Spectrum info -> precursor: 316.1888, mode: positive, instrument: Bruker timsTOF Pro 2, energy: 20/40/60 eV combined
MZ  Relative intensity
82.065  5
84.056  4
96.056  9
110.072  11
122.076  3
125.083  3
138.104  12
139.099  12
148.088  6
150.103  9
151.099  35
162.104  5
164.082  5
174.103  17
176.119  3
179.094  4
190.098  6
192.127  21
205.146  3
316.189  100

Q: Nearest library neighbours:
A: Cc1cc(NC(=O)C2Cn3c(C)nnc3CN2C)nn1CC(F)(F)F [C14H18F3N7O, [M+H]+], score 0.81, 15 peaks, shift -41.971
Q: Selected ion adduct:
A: [M+H]+
Q: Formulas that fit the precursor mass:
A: C17H24F3NO (+1.7 ppm), C15H21N7O (+2.4 ppm), C14H25N3O5 (+6.7 ppm), C11H27ClFN5O2 (-7.0 ppm), C12H27F2N3O2S (+7.4 ppm); 22 CHNOPSFCl formulas within 10 ppm
Q: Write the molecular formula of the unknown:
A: C15H21N7O
Q: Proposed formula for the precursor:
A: C15H22N7O+
Q: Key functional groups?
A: amide, tertiary amine, pyrazole
Q: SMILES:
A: Cc1nnc2n1CC(C(=O)Nc1cc(C3CC3)n(C)n1)N(C)C2
